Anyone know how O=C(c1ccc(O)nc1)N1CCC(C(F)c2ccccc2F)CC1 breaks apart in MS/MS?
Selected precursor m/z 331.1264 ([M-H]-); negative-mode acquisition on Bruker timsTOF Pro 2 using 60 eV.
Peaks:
# BIG PEAKS [above 30% of base peak]
93.023 149.036
# MID-SIZE PEAKS [5-30%]
94.030 121.016 137.035 161.036 203.085 311.122
Collision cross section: 186.6
